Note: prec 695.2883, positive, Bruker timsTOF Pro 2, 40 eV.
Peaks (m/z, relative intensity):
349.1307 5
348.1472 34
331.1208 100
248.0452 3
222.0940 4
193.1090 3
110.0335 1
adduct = [2M+H]+
formula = C16H18FN5O3
groups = amide, phenol, benzene ring, piperidine, imidazole, aryl fluoride
smiles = NC(=O)c1ncn(C2CCN(C(=O)c3c(O)cccc3F)CC2)c1N
